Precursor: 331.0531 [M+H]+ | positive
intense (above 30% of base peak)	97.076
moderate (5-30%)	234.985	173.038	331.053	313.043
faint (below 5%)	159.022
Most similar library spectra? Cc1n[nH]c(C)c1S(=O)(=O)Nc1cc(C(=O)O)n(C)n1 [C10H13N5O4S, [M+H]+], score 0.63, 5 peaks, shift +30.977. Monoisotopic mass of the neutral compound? 330.0456. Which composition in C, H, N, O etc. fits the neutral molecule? C11H14N4O4S2. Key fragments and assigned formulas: 313.043 C11H13N4O3S2+; 234.985 C6H7N2O4S2+; 173.038 C6H9N2O2S+; 97.076 C5H9N2+. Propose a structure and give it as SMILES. Cc1n[nH]c(C)c1S(=O)(=O)NCCc1nc(C(=O)O)cs1. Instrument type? Orbitrap ID-X. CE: 15% (normalized).
